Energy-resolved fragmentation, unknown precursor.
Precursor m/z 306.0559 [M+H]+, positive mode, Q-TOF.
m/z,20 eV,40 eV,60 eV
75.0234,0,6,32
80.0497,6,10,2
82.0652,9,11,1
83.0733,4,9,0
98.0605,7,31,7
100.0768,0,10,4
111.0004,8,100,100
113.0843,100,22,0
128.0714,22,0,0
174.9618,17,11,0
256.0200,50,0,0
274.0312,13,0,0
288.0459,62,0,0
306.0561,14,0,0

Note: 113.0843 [C6H11NO+] is the top peak at low CE, replaced by 111.0004 [C6H4Cl+] once the energy is high.
1. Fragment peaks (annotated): 288.0459 C12H15ClNO3S+; 274.0312 C11H13ClNO3S+; 256.0200 C11H11ClNO2S+; 174.9618 C6H4ClO2S+; 128.0714 C6H10NO2+; 113.0843 C6H11NO+; 111.0004 C6H4Cl+; 98.0605 C5H8NO+
2. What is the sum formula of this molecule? C12H16ClNO4S
3. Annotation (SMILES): Clc1cccc(S(=O)(=O)N2CC(OC)CC2CO)c1
